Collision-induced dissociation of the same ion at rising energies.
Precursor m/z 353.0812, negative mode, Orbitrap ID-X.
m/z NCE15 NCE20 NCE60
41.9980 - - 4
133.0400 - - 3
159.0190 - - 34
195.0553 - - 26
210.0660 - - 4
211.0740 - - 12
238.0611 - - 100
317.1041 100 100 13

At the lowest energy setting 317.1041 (C18H13N4O2-) is the base peak; at the highest, 238.0611 (C13H8N3O2-) is.
{"adduct": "[M+Cl]-", "formula": "C18H14N4O2", "smiles": "O=C(Nc1ccccc1NC(=O)c1ccncc1)c1ccncc1"}
